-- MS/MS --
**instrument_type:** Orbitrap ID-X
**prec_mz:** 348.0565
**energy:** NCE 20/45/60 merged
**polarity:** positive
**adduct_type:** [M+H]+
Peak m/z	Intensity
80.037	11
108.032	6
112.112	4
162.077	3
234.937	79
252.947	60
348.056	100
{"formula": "C16H14ClN3O2S", "groups": "amide, benzene ring, aryl chloride", "name": "N-(5-chloro-2,1,3-benzothiadiazol-4-yl)-2-(3,4-dimethylphenoxy)acetamide", "smiles": "Cc1ccc(OCC(=O)Nc2c(Cl)ccc3nsnc23)cc1C"}
